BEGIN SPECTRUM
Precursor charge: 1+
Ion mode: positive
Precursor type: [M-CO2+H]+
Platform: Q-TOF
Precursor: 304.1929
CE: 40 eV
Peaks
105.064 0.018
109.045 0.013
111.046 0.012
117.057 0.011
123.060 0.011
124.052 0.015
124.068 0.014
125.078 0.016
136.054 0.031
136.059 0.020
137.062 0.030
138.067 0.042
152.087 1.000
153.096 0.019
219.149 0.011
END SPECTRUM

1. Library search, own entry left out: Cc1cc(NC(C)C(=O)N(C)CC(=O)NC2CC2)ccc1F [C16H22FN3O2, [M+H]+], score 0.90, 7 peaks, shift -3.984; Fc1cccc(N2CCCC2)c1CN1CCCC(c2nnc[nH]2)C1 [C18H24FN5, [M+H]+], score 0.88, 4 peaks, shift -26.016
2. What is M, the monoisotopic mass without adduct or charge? 347.1758
3. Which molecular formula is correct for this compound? C17H22FN5O2
4. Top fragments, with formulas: 152.087 C9H11FN+, 137.062 C8H8FN+, 136.054 C8H7FN+
5. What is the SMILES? CN(C)c1ccc(F)cc1CN1CCCC(n2cc(C(=O)O)nn2)C1
